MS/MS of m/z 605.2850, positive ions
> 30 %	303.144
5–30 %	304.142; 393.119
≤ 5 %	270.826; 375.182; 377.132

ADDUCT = [2M+H]+
FORMULA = C15H18N4O3
RDBE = 9
INSTRUMENT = Bruker timsTOF Pro 2
COLLISION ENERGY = 20 eV
CCS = 235.7
